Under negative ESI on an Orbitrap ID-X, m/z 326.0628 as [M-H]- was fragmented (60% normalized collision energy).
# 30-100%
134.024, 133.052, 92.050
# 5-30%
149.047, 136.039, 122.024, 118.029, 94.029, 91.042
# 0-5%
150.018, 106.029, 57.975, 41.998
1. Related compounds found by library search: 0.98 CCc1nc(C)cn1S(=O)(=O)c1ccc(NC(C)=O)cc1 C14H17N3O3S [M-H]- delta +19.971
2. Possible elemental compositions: C8H17F3NO7P (+1.8 ppm), C12H19ClFNO4S (-2.0 ppm), C13H11F6NO2 (+2.1 ppm), C13H17N3O3S2 (-3.2 ppm); 39 CHNOPSFCl formulas within 5 ppm
3. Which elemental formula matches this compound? C13H17N3O3S2
4. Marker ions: 41.998 = cyanate
5. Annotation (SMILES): CCSC1=NCCN1S(=O)(=O)c1ccc(NC(C)=O)cc1
